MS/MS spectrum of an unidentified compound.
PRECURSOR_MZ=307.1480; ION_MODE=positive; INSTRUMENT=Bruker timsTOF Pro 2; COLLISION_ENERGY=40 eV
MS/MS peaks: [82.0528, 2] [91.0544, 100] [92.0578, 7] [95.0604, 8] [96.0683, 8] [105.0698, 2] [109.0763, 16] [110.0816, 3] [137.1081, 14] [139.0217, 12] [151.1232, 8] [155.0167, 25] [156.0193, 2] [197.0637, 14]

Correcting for [M+H]+, the parent compound comes out at 307.1480 - 1.0073 = 306.1407 Da.
We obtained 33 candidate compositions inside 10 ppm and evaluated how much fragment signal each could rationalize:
C14H16F2N6 +0.9 ppm, 89%
C16H22N2O2S +1.7 ppm, 94%
C13H23FN2O3S -2.0 ppm, 94%
C9H19FN8OS +6.8 ppm, 77%
Parsimony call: C16H22N2O2S (+1.7 ppm, RDBE 7) beats C13H23FN2O3S, which covers the fragments equally but needs more heteroatom kinds.
Taking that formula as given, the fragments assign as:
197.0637 C10H13O2S+, loss of C6H10N2
155.0167 C7H7O2S+, loss of C9H16N2
137.1081 C8H13N2+, loss of C8H10O2S
109.0763 C6H9N2+, loss of C10H14O2S
91.0544 C7H7+, loss of C9H16N2O2S
Pretty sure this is 1-[3-(3-methylbenzenesulfonyl)propyl]-2-(propan-2-yl)-1H-imidazole, C16H22N2O2S, SMILES CC(C)c1nccn1CCCS(=O)(=O)c1cccc(C)c1.
